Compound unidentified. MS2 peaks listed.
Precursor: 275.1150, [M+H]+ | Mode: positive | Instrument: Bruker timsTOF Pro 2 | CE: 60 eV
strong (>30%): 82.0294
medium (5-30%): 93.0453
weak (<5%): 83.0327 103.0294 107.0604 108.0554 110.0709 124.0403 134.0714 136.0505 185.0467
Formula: C13H14N4O3
Smiles: CC(=O)Nc1cccnc1NC(=O)c1c(C)noc1C
